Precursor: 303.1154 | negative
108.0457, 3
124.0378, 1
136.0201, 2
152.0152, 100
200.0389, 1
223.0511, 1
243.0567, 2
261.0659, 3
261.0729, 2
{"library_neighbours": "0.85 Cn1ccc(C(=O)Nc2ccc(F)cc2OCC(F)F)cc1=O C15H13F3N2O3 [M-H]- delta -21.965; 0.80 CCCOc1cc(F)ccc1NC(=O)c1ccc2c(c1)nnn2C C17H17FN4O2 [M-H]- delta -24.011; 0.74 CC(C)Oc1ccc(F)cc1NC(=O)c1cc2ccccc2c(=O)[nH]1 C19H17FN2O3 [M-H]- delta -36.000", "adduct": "[M-H]-", "candidate_formulas": "C18H21ClO2 (-1.1 ppm), C16H17FN2O3 (+1.2 ppm), C14H19F3N2S (+1.9 ppm), C14H17ClN6 (+7.7 ppm); 45 CHNOPSFCl formulas within 10 ppm", "formula": "C16H17FN2O3", "fragments": "152.0152 C7H3FNO2-; 108.0457 C6H6NO-", "smiles": "CC(C)Oc1cc(F)ccc1NC(=O)c1ccn(C)c(=O)c1", "instrument": "Bruker timsTOF Pro 2", "collision_energy": "40 eV", "ccs": "172.2"}
